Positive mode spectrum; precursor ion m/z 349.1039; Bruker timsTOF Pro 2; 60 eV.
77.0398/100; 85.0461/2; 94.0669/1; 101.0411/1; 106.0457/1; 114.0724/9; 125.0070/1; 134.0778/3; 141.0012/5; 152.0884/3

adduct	[M+H]+
candidate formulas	C9H22ClFN6OS2 (-0.8 ppm), C14H18F2N2O4S (+3.1 ppm), C13H26ClFO3S2 (-8.5 ppm); 108 CHNOPSFCl formulas within 10 ppm
formula	C14H18F2N2O4S
fragments	152.0884 C6H12F2NO+, 114.0724 C6H9FN+, 77.0398 C3H6FO+
smiles	c1cccc(S(=O)(=O)NCC(=O)N2CCC(F)(F)C(CO)C2)c1
